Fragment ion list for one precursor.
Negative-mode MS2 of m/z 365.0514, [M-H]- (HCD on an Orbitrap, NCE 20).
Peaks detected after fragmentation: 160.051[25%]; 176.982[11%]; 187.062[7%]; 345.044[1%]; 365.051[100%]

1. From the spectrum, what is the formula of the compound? C15H12F2N4O3S
2. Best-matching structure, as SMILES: O=c1c2c(nc3cc[nH]n13)CCN(S(=O)(=O)c1cc(F)cc(F)c1)C2
